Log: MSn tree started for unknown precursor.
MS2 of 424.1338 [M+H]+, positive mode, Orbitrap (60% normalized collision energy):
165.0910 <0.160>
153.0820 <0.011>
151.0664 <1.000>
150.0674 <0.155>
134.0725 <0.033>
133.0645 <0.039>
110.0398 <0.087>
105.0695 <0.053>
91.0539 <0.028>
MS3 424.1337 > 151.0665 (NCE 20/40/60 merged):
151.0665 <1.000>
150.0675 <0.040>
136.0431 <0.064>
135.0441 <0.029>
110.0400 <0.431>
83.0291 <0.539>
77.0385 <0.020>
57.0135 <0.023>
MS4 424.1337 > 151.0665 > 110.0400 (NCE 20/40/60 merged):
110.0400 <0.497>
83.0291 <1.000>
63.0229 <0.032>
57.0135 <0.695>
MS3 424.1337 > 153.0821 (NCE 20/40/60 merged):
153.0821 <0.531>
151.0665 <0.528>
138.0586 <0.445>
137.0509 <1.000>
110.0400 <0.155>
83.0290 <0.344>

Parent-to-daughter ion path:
C19H23FN3O5S+ -(C11H15NO5S)-> C8H8FN2+ -(C2H3N)-> C6H5FN+
C19H23FN3O5S+ -(C11H13NO5S)-> C8H10FN2+
Which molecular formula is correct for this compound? C19H22FN3O5S. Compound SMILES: COc1ccc(CCNC(=O)CN2c3cc(F)ccc3N(C)S2(=O)=O)cc1OC.
